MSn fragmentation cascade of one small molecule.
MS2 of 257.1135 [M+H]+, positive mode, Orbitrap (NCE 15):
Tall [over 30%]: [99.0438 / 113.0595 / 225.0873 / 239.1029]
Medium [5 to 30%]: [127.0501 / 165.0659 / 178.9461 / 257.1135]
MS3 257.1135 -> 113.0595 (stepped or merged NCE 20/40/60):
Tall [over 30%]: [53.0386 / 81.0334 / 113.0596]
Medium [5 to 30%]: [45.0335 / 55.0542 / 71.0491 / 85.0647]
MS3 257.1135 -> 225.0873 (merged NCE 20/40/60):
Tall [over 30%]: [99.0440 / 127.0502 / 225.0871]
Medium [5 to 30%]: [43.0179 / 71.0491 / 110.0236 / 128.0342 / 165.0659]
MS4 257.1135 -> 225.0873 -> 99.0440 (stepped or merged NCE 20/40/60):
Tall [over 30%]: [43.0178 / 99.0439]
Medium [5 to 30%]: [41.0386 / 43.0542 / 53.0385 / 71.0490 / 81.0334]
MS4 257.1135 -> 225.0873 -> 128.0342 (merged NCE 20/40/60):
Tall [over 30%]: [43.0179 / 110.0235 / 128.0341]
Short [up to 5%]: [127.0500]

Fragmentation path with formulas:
C11H17N2O5+ -(C5H8N2O3)-> C6H9O2+
C11H17N2O5+ -(CH4O)-> C10H13N2O4+ -(C5H6N2O2)-> C5H7O2+
C11H17N2O5+ -(CH4O)-> C10H13N2O4+ -(C5H7NO)-> C5H6NO3+
{"formula": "C11H16N2O5", "smiles": "COCC(C)(CC(=O)O)NC(=O)c1cc(C)on1"}
